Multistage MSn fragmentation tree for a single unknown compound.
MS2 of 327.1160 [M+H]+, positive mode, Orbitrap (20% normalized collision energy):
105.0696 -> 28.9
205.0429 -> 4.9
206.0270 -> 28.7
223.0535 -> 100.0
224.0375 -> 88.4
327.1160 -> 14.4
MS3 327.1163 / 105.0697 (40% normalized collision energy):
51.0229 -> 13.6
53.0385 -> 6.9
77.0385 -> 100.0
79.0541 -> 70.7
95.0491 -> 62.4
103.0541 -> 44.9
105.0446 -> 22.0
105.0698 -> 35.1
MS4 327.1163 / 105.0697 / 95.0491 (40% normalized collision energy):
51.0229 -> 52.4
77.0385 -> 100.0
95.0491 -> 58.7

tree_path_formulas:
C18H19N2O2S+, minus C10H10N2O2S gives C8H9+
Formula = C18H18N2O2S
Name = 2,5-DIMETHYL-4-OXO-N-(1-PHENYLETHYL)-4H,5H-THIENO[3,2-C]PYRIDINE-3-CARBOXAMIDE
Smiles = c1(C)sc2ccn(C)c(=O)c2c1C(=O)NC(C)c1ccccc1
